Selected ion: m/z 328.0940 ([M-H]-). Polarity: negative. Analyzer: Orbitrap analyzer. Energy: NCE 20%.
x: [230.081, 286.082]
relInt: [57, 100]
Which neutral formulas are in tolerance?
C16H15N3O5 (+0.3 ppm), C11H15F4N3O4 (+4.3 ppm), C19H14F3NO (-4.5 ppm); 30 CHNOPSFCl formulas within 5 ppm
Which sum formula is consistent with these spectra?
C16H15N3O5
What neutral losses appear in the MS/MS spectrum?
C2H2O (ketene) to 286.082
Structure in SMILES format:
COC(=O)C1=NN(C(C)=O)C2C(=O)N(c3cccc(C)c3)C(=O)C12
